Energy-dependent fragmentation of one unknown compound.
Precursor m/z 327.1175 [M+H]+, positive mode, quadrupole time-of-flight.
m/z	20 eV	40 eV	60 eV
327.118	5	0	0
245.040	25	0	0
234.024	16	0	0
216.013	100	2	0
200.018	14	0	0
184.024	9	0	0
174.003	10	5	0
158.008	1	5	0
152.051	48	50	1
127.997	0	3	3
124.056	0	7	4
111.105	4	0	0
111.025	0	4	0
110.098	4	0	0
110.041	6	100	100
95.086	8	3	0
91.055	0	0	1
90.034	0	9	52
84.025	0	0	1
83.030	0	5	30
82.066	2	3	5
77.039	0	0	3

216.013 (C8H7FNO3S+) dominates at low energy and 110.041 (C6H5FN+) at high energy.
Based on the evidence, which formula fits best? C15H19FN2O3S. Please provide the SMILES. CC(=O)Nc1cc(S(=O)(=O)NC2CC2C2CCC2)ccc1F.
